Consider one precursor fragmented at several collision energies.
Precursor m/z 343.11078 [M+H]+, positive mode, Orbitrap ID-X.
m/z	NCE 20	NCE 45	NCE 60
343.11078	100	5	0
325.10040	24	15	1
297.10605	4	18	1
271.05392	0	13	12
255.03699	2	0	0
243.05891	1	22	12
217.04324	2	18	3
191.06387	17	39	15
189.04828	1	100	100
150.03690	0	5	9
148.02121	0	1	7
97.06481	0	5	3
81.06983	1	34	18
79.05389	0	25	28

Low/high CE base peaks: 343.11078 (C18H19N2O3S+) / 189.04828 (C10H9N2S+).
Identify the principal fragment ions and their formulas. 325.10040 C18H17N2O2S+, 297.10605 C17H17N2OS+, 271.05392 C14H11N2O2S+, 243.05891 C13H11N2OS+, 217.04324 C11H9N2OS+, 191.06387 C10H11N2S+, 189.04828 C10H9N2S+, 81.06983 C6H9+
Write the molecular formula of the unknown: C18H18N2O3S
Annotated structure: Cc1nc(-c2ccc(NC(=O)C3CC=CCC3C(=O)O)cc2)cs1
Putative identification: 6-{[4-(2-methyl-1,3-thiazol-4-yl)anilino]carbonyl}-3-cyclohexene-1-carboxylic acid
